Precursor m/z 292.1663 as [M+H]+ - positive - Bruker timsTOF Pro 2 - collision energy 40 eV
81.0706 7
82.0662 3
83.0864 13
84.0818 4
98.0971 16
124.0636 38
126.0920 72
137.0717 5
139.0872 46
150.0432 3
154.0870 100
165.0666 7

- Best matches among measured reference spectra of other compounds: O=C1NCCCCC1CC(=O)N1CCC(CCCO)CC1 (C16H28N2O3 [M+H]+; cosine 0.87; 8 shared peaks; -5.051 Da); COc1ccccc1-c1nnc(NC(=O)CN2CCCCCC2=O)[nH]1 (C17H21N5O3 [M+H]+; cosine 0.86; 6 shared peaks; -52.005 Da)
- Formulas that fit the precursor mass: C12H22FN3O4 (-1.4 ppm), C15H21N3O3 (+2.5 ppm), C13H18FN7 (-6.0 ppm), C10H19F2N7O (-9.9 ppm); 15 CHNOPSFCl formulas within 10 ppm
- Formula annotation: C15H21N3O3
- Determine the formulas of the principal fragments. 165.0666 C8H9N2O2+; 154.0870 C8H12NO2+; 139.0872 C7H11N2O+; 126.0920 C7H12NO+; 124.0636 C6H8N2O+; 98.0971 C6H12N+; 83.0864 C6H11+; 81.0706 C6H9+
- How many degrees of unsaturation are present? 7
- Report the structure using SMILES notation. c1(OC)ccc(NC(=O)CC2CCCCNC2=O)c(C)n1
